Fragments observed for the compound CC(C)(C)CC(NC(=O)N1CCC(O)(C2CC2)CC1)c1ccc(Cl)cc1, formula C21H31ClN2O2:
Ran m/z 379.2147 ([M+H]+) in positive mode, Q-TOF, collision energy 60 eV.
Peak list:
<pre>
• 284.132 2
• 280.041 2
• 139.031 17 = C8H8Cl+
• 125.015 100 = C7H6Cl+
• 124.112 6 = C8H14N+
• 122.096 3 = C8H12N+
• 109.090 3 = C7H11N+
• 103.054 7 = C8H7+
• 95.086 9 = C7H11+
• 91.055 9 = C7H7+
• 89.039 8 = C7H5+
• 82.065 11 = C5H8N+
• 80.049 3 = C5H6N+
• 77.038 3 = C6H5+
</pre>
CCS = 286.6
